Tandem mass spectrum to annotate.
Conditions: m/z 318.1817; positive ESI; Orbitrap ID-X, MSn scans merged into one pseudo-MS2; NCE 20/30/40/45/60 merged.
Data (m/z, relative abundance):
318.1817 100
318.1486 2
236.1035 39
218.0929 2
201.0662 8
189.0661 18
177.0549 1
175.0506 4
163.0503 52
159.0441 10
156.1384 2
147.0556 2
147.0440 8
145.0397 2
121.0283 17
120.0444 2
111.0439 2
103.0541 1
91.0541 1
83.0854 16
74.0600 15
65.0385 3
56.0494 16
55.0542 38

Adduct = [M+H]+
Formula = C17H23N3O3
Smiles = OC(CNC1CCCCC1)COc1ccc(-c2nnco2)cc1
